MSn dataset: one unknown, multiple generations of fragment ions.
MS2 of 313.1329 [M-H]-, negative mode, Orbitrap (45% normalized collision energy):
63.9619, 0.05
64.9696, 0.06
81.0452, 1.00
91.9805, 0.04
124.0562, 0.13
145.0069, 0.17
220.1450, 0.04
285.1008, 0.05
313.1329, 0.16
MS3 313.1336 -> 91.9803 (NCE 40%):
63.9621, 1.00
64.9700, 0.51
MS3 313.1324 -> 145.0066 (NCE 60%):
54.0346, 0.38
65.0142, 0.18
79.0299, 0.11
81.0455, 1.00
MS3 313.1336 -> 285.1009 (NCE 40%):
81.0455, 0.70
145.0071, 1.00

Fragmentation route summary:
C13H21N4O3S- -(C12H19N3O)-> CH2NO2S-
C13H21N4O3S- -(C9H16N2O)-> C4H5N2O2S-
C13H21N4O3S- -(C2H4)-> C11H17N4O3S-
- What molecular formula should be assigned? C13H22N4O3S
- In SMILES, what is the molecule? C1COCCN1C1(CNS(=O)(=O)c2cnn(C)c2)CCC1
